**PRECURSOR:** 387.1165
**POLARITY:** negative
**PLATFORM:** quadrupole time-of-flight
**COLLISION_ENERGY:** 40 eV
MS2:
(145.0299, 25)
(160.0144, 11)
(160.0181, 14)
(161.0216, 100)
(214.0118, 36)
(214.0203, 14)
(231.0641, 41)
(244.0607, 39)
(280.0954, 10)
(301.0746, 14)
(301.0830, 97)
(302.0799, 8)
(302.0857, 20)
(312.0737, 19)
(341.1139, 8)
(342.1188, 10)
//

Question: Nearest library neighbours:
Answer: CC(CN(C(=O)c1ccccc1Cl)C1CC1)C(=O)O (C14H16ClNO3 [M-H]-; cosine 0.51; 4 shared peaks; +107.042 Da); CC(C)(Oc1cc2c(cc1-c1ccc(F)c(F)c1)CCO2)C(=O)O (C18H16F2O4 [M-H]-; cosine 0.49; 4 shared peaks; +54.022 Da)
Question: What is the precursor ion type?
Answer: [M+HCOO]-
Question: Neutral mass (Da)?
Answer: 342.1191
Question: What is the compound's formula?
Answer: C16H17F3N2O3
Question: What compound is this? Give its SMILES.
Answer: C=CCOc1ccc(C(F)(F)F)cc1C(=O)NC1CCC(=O)NC1
